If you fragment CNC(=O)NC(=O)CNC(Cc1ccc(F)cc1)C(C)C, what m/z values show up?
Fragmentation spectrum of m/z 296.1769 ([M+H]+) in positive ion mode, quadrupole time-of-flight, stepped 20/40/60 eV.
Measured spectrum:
83.029 6
101.035 5
109.045 100
115.050 4
123.061 6
165.108 5
265.135 29
